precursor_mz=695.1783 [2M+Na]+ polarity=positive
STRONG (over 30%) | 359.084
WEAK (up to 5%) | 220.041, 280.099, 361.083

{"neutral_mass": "336.0944", "formula": "C16H17FN2O3S", "smiles": "CC(NC(=O)c1ccccc1F)c1ccccc1NS(C)(=O)=O", "instrument": "Bruker timsTOF Pro 2", "collision_energy": "40 eV", "ccs": "245.2"}
